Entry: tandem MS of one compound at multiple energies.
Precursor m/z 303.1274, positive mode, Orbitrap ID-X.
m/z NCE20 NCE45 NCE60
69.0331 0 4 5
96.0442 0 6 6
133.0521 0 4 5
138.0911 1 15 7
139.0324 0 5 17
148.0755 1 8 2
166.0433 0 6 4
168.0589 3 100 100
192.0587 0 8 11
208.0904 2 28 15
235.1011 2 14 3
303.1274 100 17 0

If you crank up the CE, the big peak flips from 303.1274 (C15H19N4OS+) to 168.0589 (C7H10N3S+).
Question: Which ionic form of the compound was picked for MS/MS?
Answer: [M+H]+
Question: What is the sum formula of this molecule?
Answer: C15H18N4OS
Question: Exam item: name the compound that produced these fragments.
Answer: 4-methyl-2-(methylsulfanyl)-6-{3-[(pyridin-3-yloxy)methyl]azetidin-1-yl}pyrimidine
Question: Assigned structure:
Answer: CSc1nc(C)cc(N2CC(COc3cccnc3)C2)n1
